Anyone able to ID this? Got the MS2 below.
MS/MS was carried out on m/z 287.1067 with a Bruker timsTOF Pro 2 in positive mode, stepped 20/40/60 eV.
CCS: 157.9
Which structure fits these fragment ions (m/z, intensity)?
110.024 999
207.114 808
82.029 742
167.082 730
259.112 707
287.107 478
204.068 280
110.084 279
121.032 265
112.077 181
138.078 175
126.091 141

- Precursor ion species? [M+H]+
- Which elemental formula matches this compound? C12H18N2O4S
- Can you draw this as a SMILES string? O=S(C)(=O)CC(C)N(C(=O)c1cc(C)no1)C1CC1
